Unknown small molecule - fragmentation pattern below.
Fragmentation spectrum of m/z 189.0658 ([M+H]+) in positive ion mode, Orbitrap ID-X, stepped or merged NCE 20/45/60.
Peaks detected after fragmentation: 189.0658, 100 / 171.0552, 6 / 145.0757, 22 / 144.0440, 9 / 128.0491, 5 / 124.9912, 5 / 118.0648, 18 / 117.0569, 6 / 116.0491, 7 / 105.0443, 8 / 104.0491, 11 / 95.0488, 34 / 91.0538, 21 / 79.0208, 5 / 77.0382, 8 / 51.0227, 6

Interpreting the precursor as [M+H]+ gives M = 189.0658 - 1.0073, i.e. 188.0585 Da.
Formula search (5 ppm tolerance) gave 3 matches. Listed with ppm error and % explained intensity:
C10H8N2O2 -0.3 ppm, 94%
C7H12ClF3 +3.0 ppm, 0%
C5H9ClN6 +4.3 ppm, 3%
The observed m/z 145.0757 matches C9H9N2+, which is contained in C10H8N2O2 and absent from C5H9ClN6.
C10H8N2O2 explains the most fragment signal, so it is taken as the formula (-0.3 ppm, 8 rings plus double bonds).
So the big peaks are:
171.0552 C10H7N2O+, loss of water (H2O)
145.0757 C9H9N2+, loss of carbon dioxide (CO2)
128.0491 C9H6N+, loss of CH3NO2
77.0382 C6H5+, loss of C4H4N2O2; phenyl
Candidate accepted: O=C(O)c1cnn(-c2ccccc2)c1, C10H8N2O2.
How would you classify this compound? Organoheterocyclic compounds / Azoles
